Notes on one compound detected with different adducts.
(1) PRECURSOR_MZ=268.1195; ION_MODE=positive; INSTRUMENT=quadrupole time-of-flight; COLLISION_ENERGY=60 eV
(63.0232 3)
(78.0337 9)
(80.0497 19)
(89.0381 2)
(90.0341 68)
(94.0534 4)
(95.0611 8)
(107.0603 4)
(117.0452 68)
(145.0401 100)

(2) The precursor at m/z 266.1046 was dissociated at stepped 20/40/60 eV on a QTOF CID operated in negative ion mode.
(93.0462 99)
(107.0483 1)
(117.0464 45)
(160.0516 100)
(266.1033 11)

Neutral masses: 267.1122 from 268.1195 as [M+H]+; 267.1119 from 266.1046 as [M-H]-.
FORMULA: C14H13N5O
FRAGMENTS: from the [M-H]- precursor, 160.0516 C8H6N3O-, 117.0464 C7H5N2-, 93.0462 C5H5N2-
SMILES: n1c[nH]c2c1CCN(C(=O)c1cnn3ccccc13)C2
